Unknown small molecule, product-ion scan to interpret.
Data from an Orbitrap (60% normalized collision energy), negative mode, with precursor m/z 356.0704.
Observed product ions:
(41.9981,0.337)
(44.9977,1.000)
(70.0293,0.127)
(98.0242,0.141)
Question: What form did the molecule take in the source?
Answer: [M+HCOO]-
Question: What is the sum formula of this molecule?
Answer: C15H15ClFNO3
Question: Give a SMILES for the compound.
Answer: CC(O)(CNC(=O)c1c(F)cccc1Cl)Cc1ccco1
